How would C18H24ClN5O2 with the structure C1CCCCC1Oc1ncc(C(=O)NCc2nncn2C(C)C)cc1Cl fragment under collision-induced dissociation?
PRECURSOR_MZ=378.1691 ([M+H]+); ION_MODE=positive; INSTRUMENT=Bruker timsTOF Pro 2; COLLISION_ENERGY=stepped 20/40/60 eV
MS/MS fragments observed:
STRONG (over 30%): 155.986, 296.092, 378.170
MEDIUM (5 to 30%): 254.045, 99.067, 127.990, 72.985, 141.114
WEAK (up to 5%): 82.041, 238.064, 70.041, 99.996, 336.123
